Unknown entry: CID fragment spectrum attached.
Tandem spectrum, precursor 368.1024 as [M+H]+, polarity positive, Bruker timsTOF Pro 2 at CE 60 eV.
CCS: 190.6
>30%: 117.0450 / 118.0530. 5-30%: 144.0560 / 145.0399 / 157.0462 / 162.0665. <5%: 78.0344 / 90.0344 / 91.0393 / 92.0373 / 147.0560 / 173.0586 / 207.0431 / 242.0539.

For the [M+H]+ case the neutral comes to 368.1024 - 1.0073 = 367.0951 Da.
10 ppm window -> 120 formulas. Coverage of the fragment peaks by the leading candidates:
C14H17N5O5S +0.2 ppm, 100%
C12H11F2N9O3 -0.5 ppm, 100%
C22H13N3O3 -1.5 ppm, 100%
C17H13F4N3O2 +2.0 ppm, 100%
Candidates C17H13F4N3O2 and C22H13N3O3 explain the spectrum equally; C17H13F4N3O2 is correct (+2.0 ppm, RDBE 11).
With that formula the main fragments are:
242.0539 C10H7F3N3O+, loss of C7H7FO
207.0431 C9H7F4O+, loss of C8H7N3O
162.0665 C8H8N3O+, loss of C9H6F4O
145.0399 C8H5N2O+, loss of C9H9F4NO
144.0560 C8H6N3+, loss of C9H8F4O2
118.0530 C7H6N2+, loss of C10H8F4NO2
117.0450 C7H5N2+, loss of C10H9F4NO2
Structural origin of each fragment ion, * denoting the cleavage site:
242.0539 *C(NC(=O)c1ccc2nccn2c1)C(F)(F)F
207.0431 *C(c1ccc(OC)c(F)c1)C(F)(F)F
162.0665 *NC(=O)c1ccc2nccn2c1
145.0399 *C(=O)c1ccc2nccn2c1
Solution: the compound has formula C17H13F4N3O2 and SMILES COc1ccc(C(NC(=O)c2ccc3nccn3c2)C(F)(F)F)cc1F.
